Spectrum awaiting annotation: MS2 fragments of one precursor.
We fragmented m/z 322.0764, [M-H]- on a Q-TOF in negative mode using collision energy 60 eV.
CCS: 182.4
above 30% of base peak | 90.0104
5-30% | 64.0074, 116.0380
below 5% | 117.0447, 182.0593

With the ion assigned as [M-H]-, the free molecule has mass 322.0764 + 1.0073 = 323.0837.
Formula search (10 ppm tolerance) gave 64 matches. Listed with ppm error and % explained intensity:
C16H13N5OS -1.3 ppm, 100%
C10H12F3N5O4 -1.4 ppm, 100%
C11H8F3N9 -5.6 ppm, 100%
C13H11F6N3 -6.3 ppm, 100%
Explained-intensity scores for C16H13N5OS and C11H8F3N9 are indistinguishable; the molecular formula is C16H13N5OS (-1.3 ppm, RDBE 13).
Which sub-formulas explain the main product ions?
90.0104 C4N3-, loss of C12H12N2OS
64.0074 C3N2-, loss of C13H12N3OS
Annotation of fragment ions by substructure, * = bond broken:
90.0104 *c1c(C#N)cnn1*
With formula C16H13N5OS, the structure that explains the spectrum is N#Cc1cnn(-c2ccc(C(=O)NCc3ccsc3)cc2)c1N.
